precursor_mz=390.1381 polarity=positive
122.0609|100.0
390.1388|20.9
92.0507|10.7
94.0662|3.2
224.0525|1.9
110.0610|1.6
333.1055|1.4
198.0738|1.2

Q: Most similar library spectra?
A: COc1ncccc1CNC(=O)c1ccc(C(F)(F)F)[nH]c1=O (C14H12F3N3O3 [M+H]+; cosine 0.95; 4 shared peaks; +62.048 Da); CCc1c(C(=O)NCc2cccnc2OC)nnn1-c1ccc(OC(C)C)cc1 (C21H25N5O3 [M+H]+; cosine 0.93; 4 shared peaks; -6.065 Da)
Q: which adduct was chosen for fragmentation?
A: [M+H]+
Q: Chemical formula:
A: C18H17F2N5O3
Q: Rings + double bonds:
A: 12
Q: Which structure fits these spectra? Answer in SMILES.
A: COc1ncccc1CNC(=O)c1nnn(-c2ccc(OC(F)F)cc2)c1C
Q: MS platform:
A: Bruker timsTOF Pro 2
Q: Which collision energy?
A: 20 eV
Q: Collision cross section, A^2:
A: 201.9
